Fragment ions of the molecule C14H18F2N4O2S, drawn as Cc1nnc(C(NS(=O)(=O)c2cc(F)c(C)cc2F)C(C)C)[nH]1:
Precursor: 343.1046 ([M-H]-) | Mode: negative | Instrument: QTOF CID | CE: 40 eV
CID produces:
77.9663:25 NO2S- | 127.0369:2 C7H5F2- | 142.0475:21 | 149.0529:9 | 186.0027:17 C7H5FNO2S- | 206.0092:100 C7H6F2NO2S-
